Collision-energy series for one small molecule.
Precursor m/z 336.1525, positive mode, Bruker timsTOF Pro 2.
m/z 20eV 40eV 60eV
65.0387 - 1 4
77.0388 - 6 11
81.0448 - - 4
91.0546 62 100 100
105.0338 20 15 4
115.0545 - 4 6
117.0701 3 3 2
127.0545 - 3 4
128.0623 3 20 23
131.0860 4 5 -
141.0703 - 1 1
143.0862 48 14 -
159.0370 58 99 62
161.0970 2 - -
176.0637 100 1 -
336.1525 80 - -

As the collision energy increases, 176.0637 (C6H8F2N3O+) gives way to 91.0546 (C7H7+) as the dominant ion.
{"adduct": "[M+H]+", "formula": "C17H19F2N3O2", "smiles": "Cn1nc(C(=O)NC2CC(CO)(c3ccccc3)C2)cc1C(F)F"}
